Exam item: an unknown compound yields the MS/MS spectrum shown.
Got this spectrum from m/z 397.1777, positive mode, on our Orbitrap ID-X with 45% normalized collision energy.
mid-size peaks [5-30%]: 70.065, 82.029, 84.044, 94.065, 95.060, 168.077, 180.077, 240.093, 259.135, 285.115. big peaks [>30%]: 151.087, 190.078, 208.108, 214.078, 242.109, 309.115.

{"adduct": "[M+H]+", "formula": "C20H21FN6O2", "smiles": "O=c1cc(N2CCC(Nc3nccc(-c4ccccc4F)n3)C2)n(C)c(=O)n1C"}
